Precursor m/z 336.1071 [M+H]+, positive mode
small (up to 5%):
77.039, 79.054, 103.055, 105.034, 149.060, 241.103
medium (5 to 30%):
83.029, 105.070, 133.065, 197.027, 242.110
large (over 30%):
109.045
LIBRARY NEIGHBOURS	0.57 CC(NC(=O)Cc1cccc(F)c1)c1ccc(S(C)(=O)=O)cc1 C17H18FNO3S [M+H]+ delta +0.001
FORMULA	C17H18FNO3S
PRECURSOR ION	C17H19FNO3S+
DIAGNOSTIC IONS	109.045 = fluorobenzyl; 77.039 = phenyl
GROUPS	sulfonamide; benzene ring; aryl fluoride
SMILES	c1(CN(C)S(=O)(=O)c2ccc3c(c2)CCCO3)cccc(F)c1
INSTRUMENT	Bruker timsTOF Pro 2
COLLISION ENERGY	stepped 20/40/60 eV
CCS	174.2
